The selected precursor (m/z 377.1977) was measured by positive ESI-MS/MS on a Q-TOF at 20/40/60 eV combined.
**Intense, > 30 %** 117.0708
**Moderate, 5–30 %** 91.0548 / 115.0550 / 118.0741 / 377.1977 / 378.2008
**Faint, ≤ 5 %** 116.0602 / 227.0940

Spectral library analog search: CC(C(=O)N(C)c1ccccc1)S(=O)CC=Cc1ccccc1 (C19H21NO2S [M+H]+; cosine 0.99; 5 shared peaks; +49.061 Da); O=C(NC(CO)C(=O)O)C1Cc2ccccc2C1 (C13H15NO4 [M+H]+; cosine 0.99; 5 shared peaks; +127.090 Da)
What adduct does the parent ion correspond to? [M+H]+
Candidate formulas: C22H24N4O2 (+1.3 ppm), C14H25F5N4O2 (+1.7 ppm), C10H27F2N8O3P (-2.0 ppm); 71 CHNOPSFCl formulas within 10 ppm
Formula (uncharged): C22H24N4O2
Assign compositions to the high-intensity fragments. 117.0708 C9H9+, 115.0550 C9H7+, 91.0548 C7H7+
Notable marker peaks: 91.0548 = benzyl/tropylium
SMILES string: COC1(c2nc(-c3ccccn3)no2)CCN(CC=Cc2ccccc2)CC1
